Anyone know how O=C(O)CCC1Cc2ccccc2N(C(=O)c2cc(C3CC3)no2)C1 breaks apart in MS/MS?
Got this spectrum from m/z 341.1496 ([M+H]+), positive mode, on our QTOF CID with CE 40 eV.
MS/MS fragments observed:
STRONG	136.040	279.113
MEDIUM	108.045	142.066	143.073	144.081	168.081	170.061	170.097	186.092	205.111	212.071
Collision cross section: 179.2
